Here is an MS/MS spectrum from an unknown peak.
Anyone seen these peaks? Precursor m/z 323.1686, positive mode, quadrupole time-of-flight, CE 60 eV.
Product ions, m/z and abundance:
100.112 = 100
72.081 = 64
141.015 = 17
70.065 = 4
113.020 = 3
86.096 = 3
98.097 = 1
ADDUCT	[M+H]+
FORMULA	C16H20F2N4O
SMILES	CCN(CC)CCn1cc(NC(=O)c2c(F)cccc2F)cn1
